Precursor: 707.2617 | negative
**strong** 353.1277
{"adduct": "[2M-H]-", "neutral_mass": "354.1346", "formula": "C17H23ClN2O4", "fragments": "353.1277 C17H22ClN2O4-", "instrument": "Bruker timsTOF Pro 2", "collision_energy": "20 eV", "ccs": "248.0"}
